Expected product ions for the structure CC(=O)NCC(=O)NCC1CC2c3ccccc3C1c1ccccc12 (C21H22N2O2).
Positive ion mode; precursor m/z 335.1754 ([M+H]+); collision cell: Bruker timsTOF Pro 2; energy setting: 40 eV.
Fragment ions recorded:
    m/z = 91.055; ab = 0.14; id = C7H7+
    m/z = 178.079; ab = 1.00; id = C14H10+
    m/z = 191.086; ab = 0.17; id = C15H11+
    m/z = 204.094; ab = 0.07; id = C16H12+
    m/z = 219.118; ab = 0.79; id = C17H15+
    m/z = 236.144; ab = 0.23; id = C17H18N+
    m/z = 293.166; ab = 0.06; id = C19H21N2O+
Ion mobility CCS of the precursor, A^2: 181.8
